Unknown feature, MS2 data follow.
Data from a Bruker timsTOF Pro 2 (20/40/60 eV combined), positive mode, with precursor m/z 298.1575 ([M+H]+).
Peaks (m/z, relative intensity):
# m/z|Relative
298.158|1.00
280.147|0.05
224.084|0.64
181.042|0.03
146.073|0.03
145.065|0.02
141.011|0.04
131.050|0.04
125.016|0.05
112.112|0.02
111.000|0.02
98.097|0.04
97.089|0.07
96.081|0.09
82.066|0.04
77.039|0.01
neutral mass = 297.1496
precursor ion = C16H25ClNO2+
fragments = 280.147 C16H23ClNO+; 224.084 C12H15ClNO+; 125.016 C7H6Cl+; 97.089 C6H11N+; 96.081 C6H10N+
neutral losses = H2O (water) to 280.147
diagnostic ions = 125.016 = chlorobenzyl
formula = C16H24ClNO2
rdbe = 5
groups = alcohol, tertiary amine, benzene ring, piperidine, aryl chloride
smiles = CC(C)(O)CCN1CCC(Oc2ccccc2Cl)CC1
